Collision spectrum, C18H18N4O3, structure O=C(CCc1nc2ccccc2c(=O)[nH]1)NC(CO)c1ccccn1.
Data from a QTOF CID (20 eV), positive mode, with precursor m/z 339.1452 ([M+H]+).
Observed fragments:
Mass	I	ion
121.077	0.190	C7H9N2+
122.060	0.079	C7H8NO+
131.061	0.031	C8H7N2+
139.087	1.000	C7H11N2O+
201.066	0.636	C11H9N2O2+
291.124	0.200	C17H15N4O+
292.123	0.041
321.135	0.344	C18H17N4O2+
339.145	0.111	C18H19N4O3+
CCS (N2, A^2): 177.2
